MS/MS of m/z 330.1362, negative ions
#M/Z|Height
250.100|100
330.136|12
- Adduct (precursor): [M-H]-
- Which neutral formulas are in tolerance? C16H26FNOS2 (-1.5 ppm), C9H26N5O4PS (-2.5 ppm), C16H18FN5O2 (-2.9 ppm), C14H17F4N5 (+4.4 ppm); 43 CHNOPSFCl formulas within 10 ppm
- What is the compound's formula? C16H18FN5O2
- Ion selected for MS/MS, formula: C16H17FN5O2-
- Neutral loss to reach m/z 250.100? C4H4N2
- Compound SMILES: O=C(NCc1cc[nH]n1)NC1CCCN(c2cccc(F)c2)C1=O
- Which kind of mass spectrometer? Bruker timsTOF Pro 2
- Energy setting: 20 eV
- CCS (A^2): 189.6
